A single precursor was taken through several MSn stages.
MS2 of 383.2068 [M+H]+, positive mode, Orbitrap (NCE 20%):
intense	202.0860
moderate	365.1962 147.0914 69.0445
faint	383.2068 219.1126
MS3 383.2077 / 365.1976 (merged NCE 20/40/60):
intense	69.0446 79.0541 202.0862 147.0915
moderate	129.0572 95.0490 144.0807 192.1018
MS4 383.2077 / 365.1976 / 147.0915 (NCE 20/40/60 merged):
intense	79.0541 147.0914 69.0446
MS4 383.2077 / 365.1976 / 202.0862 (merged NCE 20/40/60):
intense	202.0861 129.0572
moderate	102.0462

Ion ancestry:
C21H27N4O3+, minus H2O gives C21H25N4O2+, minus C12H14N2O2 gives C9H11N2+
C21H27N4O3+, minus H2O gives C21H25N4O2+, minus C9H13N3 gives C12H12NO2+
Anyone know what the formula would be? C21H26N4O3. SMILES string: COCCn1ccc2c(C(=O)NC3CC(Cn4cccn4)CC3O)cccc21.
